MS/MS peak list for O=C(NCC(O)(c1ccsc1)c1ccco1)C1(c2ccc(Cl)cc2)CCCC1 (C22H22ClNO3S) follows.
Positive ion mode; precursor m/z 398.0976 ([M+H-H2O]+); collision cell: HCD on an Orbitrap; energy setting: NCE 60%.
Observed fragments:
67.0538 10 C5H7+
125.0149 100 C7H6Cl+
179.0622 25 C11H12Cl+
